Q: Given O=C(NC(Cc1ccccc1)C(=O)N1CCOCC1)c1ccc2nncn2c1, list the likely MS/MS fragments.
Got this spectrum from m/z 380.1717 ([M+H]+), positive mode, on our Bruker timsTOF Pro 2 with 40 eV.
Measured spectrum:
```
	265.109[100%] = C15H13N4O+
	247.098[4%] = C15H11N4+
	238.098[5%]
	223.087[3%]
	210.098[3%]
	174.054[20%] = C10H8NO2+
	119.048[2%]
```
